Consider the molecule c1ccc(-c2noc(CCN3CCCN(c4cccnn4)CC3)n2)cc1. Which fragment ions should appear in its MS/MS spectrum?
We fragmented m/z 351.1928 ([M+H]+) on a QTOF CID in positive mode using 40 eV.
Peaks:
191.130 | 12% [C10H15N4+] / 162.103 | 13% [C9H12N3+] / 148.088 | 100% [C8H10N3+] / 146.072 | 5% [C8H8N3+] / 136.087 | 92% [C7H10N3+] / 134.072 | 4% [C7H8N3+] / 122.072 | 5% [C6H8N3+] / 108.056 | 11% [C5H6N3+] / 96.081 | 2% [C6H10N+]
